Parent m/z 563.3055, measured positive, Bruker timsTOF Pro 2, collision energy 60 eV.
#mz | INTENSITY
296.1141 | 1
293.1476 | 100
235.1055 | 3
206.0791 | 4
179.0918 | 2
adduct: [2M+Na]+
formula: C13H22N2O4
fragments: 293.1476 C13H22N2NaO4+, 235.1055 C10H16N2NaO3+, 206.0791 C9H13NNaO3+
smiles: COC1CCCCN(CC(=O)N2CCCCO2)C1=O
